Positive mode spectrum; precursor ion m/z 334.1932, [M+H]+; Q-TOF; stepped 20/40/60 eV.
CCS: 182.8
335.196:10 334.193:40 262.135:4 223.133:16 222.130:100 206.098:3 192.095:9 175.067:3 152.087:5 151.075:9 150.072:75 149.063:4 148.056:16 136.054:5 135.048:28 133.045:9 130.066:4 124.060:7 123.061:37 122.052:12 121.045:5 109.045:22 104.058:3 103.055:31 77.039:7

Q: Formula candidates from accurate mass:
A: C19H28NO2P (+0.5 ppm), C18H24FN3O2 (+2.0 ppm), C8H22F3N9O2 (+3.2 ppm), C13H25ClFN7 (+4.6 ppm), C15H25F6N (-9.6 ppm); 26 CHNOPSFCl formulas within 10 ppm
Q: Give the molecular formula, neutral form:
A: C18H24FN3O2
Q: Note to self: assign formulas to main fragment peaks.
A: 222.130 C13H17FNO+, 150.072 C9H9FN+, 135.048 C8H6FN+, 123.061 C8H8F+, 103.055 C8H7+
Q: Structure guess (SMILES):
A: CC(C)c1nc(CN2CC(c3cccc(F)c3)OCC2(C)C)no1
